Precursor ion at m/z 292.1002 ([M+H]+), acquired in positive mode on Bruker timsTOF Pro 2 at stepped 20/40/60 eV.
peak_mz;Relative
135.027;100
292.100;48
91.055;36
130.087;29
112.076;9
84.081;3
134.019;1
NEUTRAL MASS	291.0929
FORMULA	C15H17NO3S
NAME	1-(2,3-dihydro-1-benzothiophene-3-carbonyl)piperidine-4-carboxylic acid
SMILES	N1(C(=O)C2CSc3ccccc32)CCC(C(=O)O)CC1
